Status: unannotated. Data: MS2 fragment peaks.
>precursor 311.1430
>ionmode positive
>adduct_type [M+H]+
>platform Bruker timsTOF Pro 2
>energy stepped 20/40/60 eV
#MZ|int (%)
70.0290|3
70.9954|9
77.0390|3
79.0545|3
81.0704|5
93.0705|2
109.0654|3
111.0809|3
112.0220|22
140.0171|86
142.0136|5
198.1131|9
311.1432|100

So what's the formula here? C15H22N2O3S
Output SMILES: Cc1nc(C)c(C(=O)N2CCOCC3(CCOCC3)C2)s1
